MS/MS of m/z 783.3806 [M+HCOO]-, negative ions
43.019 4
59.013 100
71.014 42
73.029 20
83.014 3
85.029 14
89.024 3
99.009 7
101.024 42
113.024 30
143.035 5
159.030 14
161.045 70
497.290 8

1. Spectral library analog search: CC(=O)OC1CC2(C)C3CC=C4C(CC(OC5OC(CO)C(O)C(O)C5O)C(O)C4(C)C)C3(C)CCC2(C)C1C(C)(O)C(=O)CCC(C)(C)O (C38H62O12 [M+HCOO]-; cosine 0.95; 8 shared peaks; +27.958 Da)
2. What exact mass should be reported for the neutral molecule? 738.3827
3. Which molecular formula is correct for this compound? C38H58O14
4. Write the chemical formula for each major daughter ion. 161.045 C6H9O5-, 101.024 C4H5O3-, 59.013 C2H3O2-
5. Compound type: Steroid lactones
6. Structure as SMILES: COC1CC(OC2CCC3(C)C(CCC4C3CCC3(C)C(C5=CC(=O)OC5)C(OC(C)=O)CC43O)C2)OC(C)C1OC1OC(CO)C(O)C(O)C1O
7. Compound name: Urechitoxin
8. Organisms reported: Pentalinon luteum, Nerium oleander
9. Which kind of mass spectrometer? Orbitrap ID-X
10. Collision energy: NCE 30
